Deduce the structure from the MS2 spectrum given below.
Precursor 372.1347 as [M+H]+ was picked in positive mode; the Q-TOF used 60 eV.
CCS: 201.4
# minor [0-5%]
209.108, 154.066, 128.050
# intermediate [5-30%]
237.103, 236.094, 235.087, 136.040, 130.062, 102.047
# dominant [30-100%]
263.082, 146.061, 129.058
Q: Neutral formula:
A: C22H17N3O3
Q: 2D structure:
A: N(C(=O)c1c[nH]c(=O)cc1C)c1ccc(Oc2ccnc3ccccc23)cc1
Q: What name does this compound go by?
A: 4-methyl-6-oxo-N-[4-(quinolin-4-yloxy)phenyl]-1,6-dihydropyridine-3-carboxamide
